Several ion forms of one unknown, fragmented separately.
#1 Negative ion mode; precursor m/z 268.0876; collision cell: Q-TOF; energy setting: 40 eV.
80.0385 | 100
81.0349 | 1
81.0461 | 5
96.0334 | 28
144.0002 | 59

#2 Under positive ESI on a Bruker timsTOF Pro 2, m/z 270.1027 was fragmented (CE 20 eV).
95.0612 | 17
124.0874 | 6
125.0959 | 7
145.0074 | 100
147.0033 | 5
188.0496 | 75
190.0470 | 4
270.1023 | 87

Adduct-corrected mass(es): 269.0949 from 268.0876 as [M-H]-, 269.0954 from 270.1027 as [M+H]+.
FORMULA	C10H15N5O2S
FRAGMENTS	from the [M-H]- precursor, 81.0461 C4H5N2-, 80.0385 C4H4N2-
SMILES	Cc1[nH]ncc1S(=O)(=O)N(C)Cc1cnn(C)c1
